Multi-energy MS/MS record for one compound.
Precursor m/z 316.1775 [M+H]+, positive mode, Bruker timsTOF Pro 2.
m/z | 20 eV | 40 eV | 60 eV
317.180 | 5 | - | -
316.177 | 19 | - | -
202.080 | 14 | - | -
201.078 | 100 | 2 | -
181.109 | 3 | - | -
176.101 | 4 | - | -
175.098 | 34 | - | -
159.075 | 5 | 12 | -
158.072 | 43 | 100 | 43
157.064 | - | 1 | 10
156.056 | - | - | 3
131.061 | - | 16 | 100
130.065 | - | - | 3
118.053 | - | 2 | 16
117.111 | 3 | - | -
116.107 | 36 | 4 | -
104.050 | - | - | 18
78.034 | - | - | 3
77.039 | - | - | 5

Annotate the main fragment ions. 201.078 C10H9N4O+; 175.098 C9H11N4+; 158.072 C9H8N3+; 118.053 C7H6N2+; 116.107 C6H14NO+. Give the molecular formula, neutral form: C16H21N5O2. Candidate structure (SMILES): O=C(NCc1cccnc1-n1cccn1)NCC1CCCOC1.
